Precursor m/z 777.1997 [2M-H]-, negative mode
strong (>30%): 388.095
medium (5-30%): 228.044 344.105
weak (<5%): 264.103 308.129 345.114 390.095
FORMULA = C20H20ClNO5
PRECURSOR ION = C40H39Cl2N2O10-
SMILES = CCOc1c(Cl)cc(C(=O)NC2(C(=O)O)Cc3ccccc3C2)cc1OC
NAME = 2-(3-chloro-4-ethoxy-5-methoxybenzamido)-2,3-dihydro-1H-indene-2-carboxylic acid
INSTRUMENT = Bruker timsTOF Pro 2
COLLISION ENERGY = 40 eV
CCS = 277.7
